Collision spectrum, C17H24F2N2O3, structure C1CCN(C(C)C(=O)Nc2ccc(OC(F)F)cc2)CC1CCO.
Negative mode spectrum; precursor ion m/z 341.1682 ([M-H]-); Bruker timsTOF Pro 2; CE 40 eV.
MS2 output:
107.038 → 25 "C6H5NO-" / 118.030 → 6 "C7H4NO-" / 134.025 → 21 "C7H4NO2-" / 138.036 → 23 "C7H5FNO-" / 158.043 → 100 "C7H6F2NO-" / 192.047 → 15 "C10H7FNO2-" / 212.053 → 37 "C10H8F2NO2-" / 291.172 → 29 "C16H23N2O3-" / 321.163 → 4 "C17H22FN2O3-" / 341.169 → 45 "C17H23F2N2O3-"
